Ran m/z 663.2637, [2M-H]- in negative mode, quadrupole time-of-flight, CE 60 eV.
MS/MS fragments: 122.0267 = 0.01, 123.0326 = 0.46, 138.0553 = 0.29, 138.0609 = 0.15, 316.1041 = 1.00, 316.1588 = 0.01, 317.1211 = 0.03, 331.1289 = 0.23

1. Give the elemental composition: C15H19F3N2O3
2. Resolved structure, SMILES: COc1ccc(O)c(NC(=O)CN2CCC(C(F)(F)F)CC2)c1
3. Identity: N-(2-hydroxy-5-methoxyphenyl)-2-[4-(trifluoromethyl)piperidin-1-yl]acetamide
